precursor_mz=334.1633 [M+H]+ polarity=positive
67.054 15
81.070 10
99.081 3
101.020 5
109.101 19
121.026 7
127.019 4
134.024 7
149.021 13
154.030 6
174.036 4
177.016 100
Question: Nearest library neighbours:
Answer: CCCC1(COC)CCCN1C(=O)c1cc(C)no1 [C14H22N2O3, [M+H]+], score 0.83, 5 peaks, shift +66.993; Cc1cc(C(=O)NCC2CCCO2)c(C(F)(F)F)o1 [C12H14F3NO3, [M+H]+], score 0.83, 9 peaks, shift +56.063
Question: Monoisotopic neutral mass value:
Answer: 333.1552
Question: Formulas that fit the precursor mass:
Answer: C19H24FNOS (-0.7 ppm), C16H22F3NO3 (+2.5 ppm), C14H19F4N5 (-4.9 ppm); 40 CHNOPSFCl formulas within 10 ppm
Question: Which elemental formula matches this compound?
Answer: C16H22F3NO3
Question: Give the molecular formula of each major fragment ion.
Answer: 177.016 C7H4F3O2+, 149.021 C6H4F3O+, 109.101 C8H13+, 81.070 C6H9+, 67.054 C5H7+
Question: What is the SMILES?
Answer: C1C(NC(=O)c2cc(C)oc2C(F)(F)F)C(CC)(CC)C1OC
Question: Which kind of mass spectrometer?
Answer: Bruker timsTOF Pro 2
Question: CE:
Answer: 40 eV
Question: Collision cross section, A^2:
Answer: 173.5
